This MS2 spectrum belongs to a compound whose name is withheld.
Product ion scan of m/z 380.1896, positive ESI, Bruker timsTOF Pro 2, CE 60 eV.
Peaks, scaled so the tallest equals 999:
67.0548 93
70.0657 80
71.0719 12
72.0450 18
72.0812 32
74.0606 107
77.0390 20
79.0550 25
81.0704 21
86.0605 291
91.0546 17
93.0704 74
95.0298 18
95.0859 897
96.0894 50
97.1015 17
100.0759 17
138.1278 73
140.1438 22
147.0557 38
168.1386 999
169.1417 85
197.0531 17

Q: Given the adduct [M+H]+, what is the neutral mass? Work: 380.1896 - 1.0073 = 379.1823 Da.
Taking C18H23F2N5O2 from the 60 candidates at 10 ppm (+0.9 ppm error, RDBE 9).
The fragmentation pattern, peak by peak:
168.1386 C10H18NO+, loss of C8H6F2N4O
95.0859 C7H11+, loss of C11H13F2N5O2
86.0605 C4H8NO+, loss of C14H16F2N4O
74.0606 C3H8NO+, loss of C15H16F2N4O
67.0548 C5H7+, loss of C13H17F2N5O2
Likely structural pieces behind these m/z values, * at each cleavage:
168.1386 *CN1CCOC2(CCCCC2)C1
95.0859 *CC1(*)CCCCC1
67.0548 *CCCCC*
These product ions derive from FC(F)Oc1ccc(-n2nnnc2CN2CCOC3(CCCCC3)C2)cc1, molecular formula C18H23F2N5O2.
